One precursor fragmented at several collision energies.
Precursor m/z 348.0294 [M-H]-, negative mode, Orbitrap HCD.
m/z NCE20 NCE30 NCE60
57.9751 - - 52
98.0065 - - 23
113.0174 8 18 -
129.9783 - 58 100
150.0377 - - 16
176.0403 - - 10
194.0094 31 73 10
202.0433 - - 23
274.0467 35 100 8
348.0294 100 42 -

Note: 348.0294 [C15H14N3OS3-] is the top peak at low CE, replaced by 129.9783 [C4H4NS2-] once the energy is high.
{"formula": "C15H15N3OS3", "smiles": "Cc1csc(SCC(=O)Nc2sc3c(c2C#N)CCCC3)n1"}
